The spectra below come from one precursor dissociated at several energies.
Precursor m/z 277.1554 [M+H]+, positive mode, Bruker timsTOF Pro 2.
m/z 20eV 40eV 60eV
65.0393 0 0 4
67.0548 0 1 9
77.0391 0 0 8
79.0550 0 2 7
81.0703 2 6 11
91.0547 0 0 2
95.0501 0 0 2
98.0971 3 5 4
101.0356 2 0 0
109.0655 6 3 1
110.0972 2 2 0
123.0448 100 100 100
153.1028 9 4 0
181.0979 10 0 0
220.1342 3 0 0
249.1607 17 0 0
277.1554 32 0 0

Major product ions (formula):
249.1607 C14H21N2O2+; 123.0448 C7H7O2+; 81.0703 C6H9+
What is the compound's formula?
C15H20N2O3
Identify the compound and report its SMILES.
Cc1cc(C)c(C(=O)N2CC(=O)NC3CCCCC32)o1
